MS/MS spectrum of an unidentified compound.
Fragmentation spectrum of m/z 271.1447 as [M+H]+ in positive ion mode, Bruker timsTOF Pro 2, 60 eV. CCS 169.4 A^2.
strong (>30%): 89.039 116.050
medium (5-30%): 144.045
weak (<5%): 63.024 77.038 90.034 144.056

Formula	C16H18N2O2
Groups	amide; nitrile; benzene ring
Smiles	Cc1ccc(C(=O)N2CC(C3CCOC3)C2)cc1C#N
